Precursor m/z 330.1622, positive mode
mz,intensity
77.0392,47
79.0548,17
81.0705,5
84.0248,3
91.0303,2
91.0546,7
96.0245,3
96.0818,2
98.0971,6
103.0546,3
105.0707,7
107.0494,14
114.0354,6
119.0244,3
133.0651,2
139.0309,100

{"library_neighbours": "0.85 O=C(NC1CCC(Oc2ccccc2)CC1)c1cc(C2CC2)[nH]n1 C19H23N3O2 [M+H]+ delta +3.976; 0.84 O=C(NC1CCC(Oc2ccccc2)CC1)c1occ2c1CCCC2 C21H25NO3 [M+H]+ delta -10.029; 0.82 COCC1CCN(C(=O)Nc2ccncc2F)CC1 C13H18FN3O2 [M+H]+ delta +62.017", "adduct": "[M+H]+", "candidate_formulas": "C9H22F2N7O2P (+2.6 ppm), C18H20FN3O2 (+2.9 ppm), C13H21ClFN7 (+5.5 ppm); 41 CHNOPSFCl formulas within 10 ppm", "formula": "C18H20FN3O2", "fragments": "139.0309 C6H4FN2O+, 107.0494 C7H7O+, 91.0546 C7H7+", "smiles": "O=C(Nc1ccncc1F)N1CCC(COc2ccccc2)CC1", "instrument": "Bruker timsTOF Pro 2", "collision_energy": "60 eV", "ccs": "187.1"}
